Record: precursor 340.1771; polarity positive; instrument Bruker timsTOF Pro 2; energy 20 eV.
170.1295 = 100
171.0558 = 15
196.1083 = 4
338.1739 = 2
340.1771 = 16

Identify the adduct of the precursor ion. [M+H]+
Formulas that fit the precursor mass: C18H21N5O2 (+0.9 ppm), C14H26FNO7 (+1.5 ppm), C10H25N7O4S (+2.8 ppm), C10H26ClN9S (-6.5 ppm), C13H19F2N9 (-9.8 ppm); 33 CHNOPSFCl formulas within 10 ppm
Suggest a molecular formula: C18H21N5O2
Major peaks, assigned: 196.1083 C9H14N3O2+, 171.0558 C10H7N2O+, 170.1295 C8H16N3O+
Proposed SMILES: O=C(c1c[nH]nc1-c1ccccc1)N1CCCC(N2CCNC2=O)C1
